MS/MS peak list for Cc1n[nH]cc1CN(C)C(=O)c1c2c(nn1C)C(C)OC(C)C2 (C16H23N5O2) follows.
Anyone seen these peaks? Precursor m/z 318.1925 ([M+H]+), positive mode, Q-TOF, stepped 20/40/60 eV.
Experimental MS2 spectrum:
m=95.0610;h=0.798 (C5H7N2+), m=121.0771;h=0.309 (C7H9N2+), m=123.0923;h=0.204 (C7H11N2+), m=149.0716;h=0.228 (C8H9N2O+), m=149.1083;h=0.110 (C9H13N2+), m=175.0878;h=0.158 (C10H11N2O+), m=180.1139;h=0.121 (C9H14N3O+), m=193.0972;h=0.080 (C10H13N2O2+), m=206.1294;h=0.809 (C11H16N3O+), m=224.1398;h=1.000 (C11H18N3O2+), m=257.1403;h=0.141 (C14H17N4O+), m=300.1821;h=0.206 (C16H22N5O+), m=318.1926;h=0.866 (C16H24N5O2+)
Ion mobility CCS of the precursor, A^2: 177.1
